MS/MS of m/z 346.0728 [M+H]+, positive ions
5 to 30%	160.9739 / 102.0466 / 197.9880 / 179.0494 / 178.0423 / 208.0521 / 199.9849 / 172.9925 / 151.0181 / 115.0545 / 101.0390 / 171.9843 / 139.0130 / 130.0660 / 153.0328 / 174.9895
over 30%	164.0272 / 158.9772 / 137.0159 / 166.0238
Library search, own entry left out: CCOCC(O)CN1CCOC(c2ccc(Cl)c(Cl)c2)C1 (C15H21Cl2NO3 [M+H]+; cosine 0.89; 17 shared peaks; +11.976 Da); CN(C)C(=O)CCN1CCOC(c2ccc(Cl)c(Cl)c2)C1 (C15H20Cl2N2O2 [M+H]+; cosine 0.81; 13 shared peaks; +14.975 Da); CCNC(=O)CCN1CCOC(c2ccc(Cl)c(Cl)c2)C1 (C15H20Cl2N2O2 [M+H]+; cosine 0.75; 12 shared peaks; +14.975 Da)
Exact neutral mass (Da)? 345.0647
Give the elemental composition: C14H17Cl2N3O3
Tentative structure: NC(=O)NC(=O)CCN1CCOC(c2ccc(Cl)c(Cl)c2)C1
Instrument: Bruker timsTOF Pro 2
Which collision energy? 60 eV
Collision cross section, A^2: 184.2
